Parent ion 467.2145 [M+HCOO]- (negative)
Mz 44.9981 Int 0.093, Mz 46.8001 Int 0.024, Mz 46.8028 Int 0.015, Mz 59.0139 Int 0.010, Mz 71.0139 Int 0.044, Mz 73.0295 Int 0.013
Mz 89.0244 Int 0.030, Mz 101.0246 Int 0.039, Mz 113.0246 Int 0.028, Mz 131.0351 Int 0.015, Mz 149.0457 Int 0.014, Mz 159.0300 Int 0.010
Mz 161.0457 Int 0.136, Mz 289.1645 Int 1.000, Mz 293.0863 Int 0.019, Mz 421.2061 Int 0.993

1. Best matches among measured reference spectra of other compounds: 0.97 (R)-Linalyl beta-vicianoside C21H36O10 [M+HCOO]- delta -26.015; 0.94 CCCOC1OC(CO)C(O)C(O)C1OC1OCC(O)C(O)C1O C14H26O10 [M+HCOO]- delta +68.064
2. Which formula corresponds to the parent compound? C19H34O10
3. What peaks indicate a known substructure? 113.0246 = hexuronic-acid or hexose ring fragment
4. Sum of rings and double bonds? 3
5. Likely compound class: Fatty Acyls / Fatty acyl glycosides
6. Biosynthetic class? Fatty acids / Fatty acyl glycosides
7. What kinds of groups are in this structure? alcohol; glycoside
8. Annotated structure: OC1COC(OCC2OC(OC(C=C)CCCCC)C(O)C(O)C2O)C(O)C1O
9. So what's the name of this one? 1-Octen-3-yl primeveroside
10. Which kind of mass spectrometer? Orbitrap ID-X
11. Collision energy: 20% (normalized)
